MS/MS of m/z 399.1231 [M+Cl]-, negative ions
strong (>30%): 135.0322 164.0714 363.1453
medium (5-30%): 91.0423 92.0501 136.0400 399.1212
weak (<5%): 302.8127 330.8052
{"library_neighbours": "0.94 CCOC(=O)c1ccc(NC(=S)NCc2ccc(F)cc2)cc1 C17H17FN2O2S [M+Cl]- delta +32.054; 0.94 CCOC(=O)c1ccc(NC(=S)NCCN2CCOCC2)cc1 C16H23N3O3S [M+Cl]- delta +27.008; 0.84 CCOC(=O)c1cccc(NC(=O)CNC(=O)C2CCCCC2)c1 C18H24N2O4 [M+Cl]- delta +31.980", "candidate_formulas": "C20H20N4O3 (+0.4 ppm), C15H20F4N4O2 (+4.0 ppm), C17H26F2O4S (+4.7 ppm), C10H27ClFN6O3P (-4.9 ppm); 41 CHNOPSFCl formulas within 5 ppm", "formula": "C20H20N4O3", "precursor_ion": "C20H20ClN4O3-", "fragments": "363.1453 C20H19N4O3-; 164.0714 C9H10NO2-; 136.0400 C7H6NO2-; 92.0501 C6H6N-; 91.0423 C6H5N-", "smiles": "CCOC(=O)c1ccc(NC(=O)NCc2ccc(-n3cccn3)cc2)cc1", "instrument": "Orbitrap ID-X", "collision_energy": "NCE 15/20/60 merged"}
